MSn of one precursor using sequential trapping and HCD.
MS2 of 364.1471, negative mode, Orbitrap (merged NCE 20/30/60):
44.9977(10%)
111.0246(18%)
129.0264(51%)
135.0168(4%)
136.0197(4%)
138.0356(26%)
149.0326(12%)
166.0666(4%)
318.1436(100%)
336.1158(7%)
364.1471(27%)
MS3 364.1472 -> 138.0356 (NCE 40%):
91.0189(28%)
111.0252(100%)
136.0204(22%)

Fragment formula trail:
C21H19FN3O2- -(C14H14N2O)-> C7H5FNO-
Q: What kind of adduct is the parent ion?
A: [M-H]-
Q: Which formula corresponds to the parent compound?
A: C21H20FN3O2
Q: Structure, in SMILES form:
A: Cc1nn(CC(=O)NC2CCOc3ccc(F)cc32)cc1-c1ccccc1
